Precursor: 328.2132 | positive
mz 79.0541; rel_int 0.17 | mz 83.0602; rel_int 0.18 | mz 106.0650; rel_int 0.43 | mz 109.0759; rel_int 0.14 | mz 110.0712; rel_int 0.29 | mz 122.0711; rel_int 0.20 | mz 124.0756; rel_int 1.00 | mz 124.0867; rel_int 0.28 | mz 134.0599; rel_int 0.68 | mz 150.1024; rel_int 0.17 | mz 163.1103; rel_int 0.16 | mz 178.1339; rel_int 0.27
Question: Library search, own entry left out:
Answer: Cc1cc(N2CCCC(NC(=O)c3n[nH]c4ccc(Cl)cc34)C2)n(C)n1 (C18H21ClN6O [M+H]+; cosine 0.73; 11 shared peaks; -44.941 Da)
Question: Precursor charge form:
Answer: [M+H]+
Question: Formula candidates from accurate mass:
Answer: C18H25N5O (0.0 ppm), C10H27ClFN9 (-0.8 ppm), C15H31F2NO2S (+4.8 ppm); 9 CHNOPSFCl formulas within 5 ppm
Question: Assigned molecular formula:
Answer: C18H25N5O
Question: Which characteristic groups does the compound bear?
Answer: amide; pyridine; piperidine; pyrazole
Question: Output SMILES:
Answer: c1ncc(C(=O)NC2CCCN(c3cc(C)nn3C)C2)cc1CC
Question: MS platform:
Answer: Orbitrap ID-X
Question: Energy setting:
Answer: NCE 60%
